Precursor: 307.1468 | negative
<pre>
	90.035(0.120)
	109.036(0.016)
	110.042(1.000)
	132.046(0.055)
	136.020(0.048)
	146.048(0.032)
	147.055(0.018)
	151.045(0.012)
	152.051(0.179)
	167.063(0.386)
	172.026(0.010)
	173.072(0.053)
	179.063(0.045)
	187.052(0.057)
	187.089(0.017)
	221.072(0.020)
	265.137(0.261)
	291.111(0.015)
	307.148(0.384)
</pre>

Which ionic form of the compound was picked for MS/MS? [M-H]-
Which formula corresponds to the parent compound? C16H21FN2O3
Formula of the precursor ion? C16H20FN2O3-
Parent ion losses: C2H2O (ketene) to 265.137
Calculate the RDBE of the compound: 7
Annotation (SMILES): C(=O)(c1cc(NC(C)=O)ccc1F)N(C)CC1CCCCO1
MS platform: Bruker timsTOF Pro 2
Energy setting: 40 eV
CCS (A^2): 171.2
